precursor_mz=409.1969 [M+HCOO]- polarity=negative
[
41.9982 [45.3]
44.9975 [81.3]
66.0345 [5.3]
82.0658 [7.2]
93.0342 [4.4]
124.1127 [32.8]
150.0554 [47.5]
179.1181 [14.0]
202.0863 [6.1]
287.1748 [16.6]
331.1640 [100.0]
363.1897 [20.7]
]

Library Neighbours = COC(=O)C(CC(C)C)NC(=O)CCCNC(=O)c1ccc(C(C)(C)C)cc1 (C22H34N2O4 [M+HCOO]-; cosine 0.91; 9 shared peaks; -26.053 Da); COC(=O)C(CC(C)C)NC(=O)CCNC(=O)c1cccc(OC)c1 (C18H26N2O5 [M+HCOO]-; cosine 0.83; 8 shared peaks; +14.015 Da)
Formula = C19H28N2O5
Fragments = 331.1640 C18H23N2O4-; 150.0554 C8H8NO2-; 44.9975 CHO2-
Diagnostic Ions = 41.9982 = cyanate
Smiles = COC(=O)C(CC(C)C)NC(=O)CCCNC(=O)c1ccc(OC)cc1
Name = methyl N-(4-(((4-methoxyphenyl)carbonyl)amino)butanoyl)leucinate
Instrument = Orbitrap ID-X, MSn scans merged into one pseudo-MS2
Collision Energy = stepped or merged NCE 15/20/40/60
